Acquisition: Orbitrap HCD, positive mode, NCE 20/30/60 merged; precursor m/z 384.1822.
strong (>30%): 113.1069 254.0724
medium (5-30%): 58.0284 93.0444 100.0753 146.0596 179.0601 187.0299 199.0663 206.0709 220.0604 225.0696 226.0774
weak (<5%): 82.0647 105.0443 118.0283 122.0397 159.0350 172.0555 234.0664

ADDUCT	[M+H]+
FRAGMENTS	254.0724 C14H9FN3O+, 226.0774 C13H9FN3+, 206.0709 C13H8N3+, 187.0299 C10H4FN2O+, 113.1069 C6H13N2+, 100.0753 C5H10NO+, 93.0444 C5H5N2+, 58.0284 C2H4NO+
FORMULA	C20H22FN5O2
RDBE	12
SMILES	CNC(=O)CCCN(C)C(=O)c1cnn(-c2ccccc2F)c1-n1cccc1
